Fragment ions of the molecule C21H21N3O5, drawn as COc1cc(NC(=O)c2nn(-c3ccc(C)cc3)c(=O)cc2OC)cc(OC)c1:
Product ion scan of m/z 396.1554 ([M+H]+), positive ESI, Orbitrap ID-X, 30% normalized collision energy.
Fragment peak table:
strong (>30%): 119.0603 243.0767 261.0872
medium (5-30%): 91.0543 109.0647 396.1556
weak (<5%): 217.0973
